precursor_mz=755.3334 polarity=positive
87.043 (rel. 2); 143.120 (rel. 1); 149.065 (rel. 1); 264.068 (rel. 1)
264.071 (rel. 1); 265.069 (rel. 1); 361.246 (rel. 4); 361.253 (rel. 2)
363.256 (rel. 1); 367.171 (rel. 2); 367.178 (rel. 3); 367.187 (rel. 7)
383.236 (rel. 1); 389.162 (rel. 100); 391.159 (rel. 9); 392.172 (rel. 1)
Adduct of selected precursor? [2M+Na]+. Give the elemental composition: C17H26N4O3S. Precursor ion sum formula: C34H52N8NaO6S2+. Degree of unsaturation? 7. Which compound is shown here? 1-cyclohexyl-3-{2-[(4-hydroxy-6-propylpyrimidin-2-yl)sulfanyl]propanoyl}urea. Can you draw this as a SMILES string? S(c1nc(O)cc(CCC)n1)C(C)C(=O)NC(=O)NC1CCCCC1. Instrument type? Bruker timsTOF Pro 2. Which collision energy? 20 eV. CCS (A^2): 283.0.
